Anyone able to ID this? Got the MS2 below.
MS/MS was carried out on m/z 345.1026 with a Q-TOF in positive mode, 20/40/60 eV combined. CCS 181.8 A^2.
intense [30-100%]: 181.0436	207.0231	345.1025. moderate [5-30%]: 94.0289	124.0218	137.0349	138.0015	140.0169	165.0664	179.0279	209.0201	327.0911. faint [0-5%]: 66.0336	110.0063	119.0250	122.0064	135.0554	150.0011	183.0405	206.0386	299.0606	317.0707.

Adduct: [M+H]+
Neutral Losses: H2O (water) to 327.0911; C2H4 (ethylene) to 317.0707
Formula: C16H16N4O3S
Smiles: CCOc1cccc(NC(=O)c2sc3ncn(C)c(=O)c3c2C)n1
Name: N-(6-ethoxypyridin-2-yl)-3,5-dimethyl-4-oxo-3H,4H-thieno[2,3-d]pyrimidine-6-carboxamide
